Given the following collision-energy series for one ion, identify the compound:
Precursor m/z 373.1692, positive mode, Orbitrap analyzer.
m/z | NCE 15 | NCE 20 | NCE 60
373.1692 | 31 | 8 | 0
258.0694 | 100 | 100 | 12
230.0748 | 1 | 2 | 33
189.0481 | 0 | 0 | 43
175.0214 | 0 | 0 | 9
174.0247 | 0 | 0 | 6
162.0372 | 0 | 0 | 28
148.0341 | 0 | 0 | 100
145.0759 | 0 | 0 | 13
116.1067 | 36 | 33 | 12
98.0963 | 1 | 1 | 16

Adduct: [M+H]+
Formula: C19H24N4O2S
Smiles: Cc1cccc(C(c2sc3nc(C)nn3c2O)N2CC(C)OC(C)C2)c1
